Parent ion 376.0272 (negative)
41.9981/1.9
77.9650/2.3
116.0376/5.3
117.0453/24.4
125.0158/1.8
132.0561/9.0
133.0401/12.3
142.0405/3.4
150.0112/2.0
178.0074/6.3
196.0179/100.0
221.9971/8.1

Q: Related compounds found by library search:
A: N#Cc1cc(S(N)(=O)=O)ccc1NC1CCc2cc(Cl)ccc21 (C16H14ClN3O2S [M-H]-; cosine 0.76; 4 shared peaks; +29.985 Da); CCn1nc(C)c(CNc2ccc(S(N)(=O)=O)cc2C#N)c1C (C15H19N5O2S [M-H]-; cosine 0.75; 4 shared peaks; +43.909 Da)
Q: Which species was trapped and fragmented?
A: [M-H]-
Q: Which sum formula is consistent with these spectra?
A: C15H12ClN5O3S
Q: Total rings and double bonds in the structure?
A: 12
Q: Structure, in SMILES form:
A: O=C(Cc1ccc(Cl)cc1)NS(=O)(=O)c1cccc(-n2cnnn2)c1
Q: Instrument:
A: Orbitrap ID-X
Q: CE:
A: NCE 30
